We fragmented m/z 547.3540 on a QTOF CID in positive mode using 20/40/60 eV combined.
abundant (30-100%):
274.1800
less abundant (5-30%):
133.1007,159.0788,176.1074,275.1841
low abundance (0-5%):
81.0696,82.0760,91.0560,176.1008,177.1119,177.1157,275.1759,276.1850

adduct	[2M+H]+
neutral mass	273.1729
precursor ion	C34H47N2O4+
formula	C17H23NO2
groups	amide, alcohol, benzene ring
smiles	O=C(NC1CCC(O)CC1)c1ccc2c(c1)CCCC2
name	N-(4-hydroxycyclohexyl)-5,6,7,8-tetrahydronaphthalene-2-carboxamide
